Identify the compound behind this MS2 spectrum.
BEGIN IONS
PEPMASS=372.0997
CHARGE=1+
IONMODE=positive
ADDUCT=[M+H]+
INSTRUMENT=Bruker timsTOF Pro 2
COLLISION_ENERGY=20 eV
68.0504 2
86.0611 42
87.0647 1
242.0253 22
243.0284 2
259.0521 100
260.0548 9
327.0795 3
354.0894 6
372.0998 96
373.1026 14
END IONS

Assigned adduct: [M+H]+. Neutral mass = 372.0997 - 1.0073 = 371.0924 Da.
formula_candidates=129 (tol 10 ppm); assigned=C16H16F3N3O2S; error=+2.4 ppm; rdbe=9
Proposed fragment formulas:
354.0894 C16H15F3N3OS+, loss of water (H2O)
259.0521 C11H10F3N2S+, loss of C5H7NO2
242.0253 C11H7F3NS+, loss of C5H10N2O2
86.0611 C4H8NO+, loss of C12H9F3N2OS
Give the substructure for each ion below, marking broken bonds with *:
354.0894 *C1CNC(C(=O)NCc2csc(-c3ccc(C(F)(F)F)cc3)n2)C1
259.0521 *NCc1csc(-c2ccc(C(F)(F)F)cc2)n1
242.0253 *Cc1csc(-c2ccc(C(F)(F)F)cc2)n1
86.0611 *C1CC(O)CN1
Formula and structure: C16H16F3N3O2S; O=C(NCc1csc(-c2ccc(C(F)(F)F)cc2)n1)C1CC(O)CN1
